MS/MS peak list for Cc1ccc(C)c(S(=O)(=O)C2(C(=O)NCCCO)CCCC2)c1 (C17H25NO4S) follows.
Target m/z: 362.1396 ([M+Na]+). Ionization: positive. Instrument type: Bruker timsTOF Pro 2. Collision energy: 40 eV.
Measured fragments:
(81.0181 4) (95.0482 5) [C6H7O+] (97.0480 4) [C3H8NNaO+] (108.0417 4) [C4H7NNaO+] (125.0450 4) [C4H8NNaO2+] (134.0568 4) [C6H9NNaO+] (149.0809 53) (152.0673 2) [C6H11NNaO2+] (152.0698 4) (153.0648 3) (162.0890 33) [C8H13NNaO+] (165.0766 31) [C7H12NNaO2+] (166.0753 3) (175.0943 3) (175.0991 5) (176.1051 40) [C9H15NNaO+] (192.0993 100) [C9H15NNaO2+] (193.0328 6) [C10H9O2S+] (193.1076 99) [C9H16NNaO2+] (224.0314 2)
CCS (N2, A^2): 181.2
